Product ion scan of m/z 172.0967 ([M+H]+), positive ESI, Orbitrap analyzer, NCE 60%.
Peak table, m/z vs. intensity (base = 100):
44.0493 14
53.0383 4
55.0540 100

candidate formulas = C8H13NO3 (-0.7 ppm)
formula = C8H13NO3
groups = carboxylic acid, amide
smiles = CC(NC(=O)C1CCC1)C(=O)O
